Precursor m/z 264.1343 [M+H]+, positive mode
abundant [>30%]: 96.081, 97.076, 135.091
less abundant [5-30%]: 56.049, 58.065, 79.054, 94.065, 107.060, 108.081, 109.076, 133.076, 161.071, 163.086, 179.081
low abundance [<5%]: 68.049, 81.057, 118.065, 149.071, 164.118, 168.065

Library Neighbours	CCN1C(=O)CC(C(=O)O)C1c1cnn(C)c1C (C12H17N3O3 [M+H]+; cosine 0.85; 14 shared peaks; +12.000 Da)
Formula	C13H17N3O3
Precursor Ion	C13H18N3O3+
Fragments	135.091 C8H11N2+, 97.076 C5H9N2+, 96.081 C6H10N+
Smiles	Cc1c(C2C(C(=O)O)CC(=O)N2C2CC2)cnn1C
Instrument	Orbitrap ID-X
Collision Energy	45% (normalized)
